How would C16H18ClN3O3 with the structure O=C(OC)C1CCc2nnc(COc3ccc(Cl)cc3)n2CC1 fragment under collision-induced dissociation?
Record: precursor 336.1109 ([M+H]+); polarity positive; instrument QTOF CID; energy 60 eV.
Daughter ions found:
strong (>30%): 122.072
medium (5-30%): 82.053 97.064 136.088 150.103
weak (<5%): 81.045 134.071 148.088
Ion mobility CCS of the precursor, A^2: 180.8
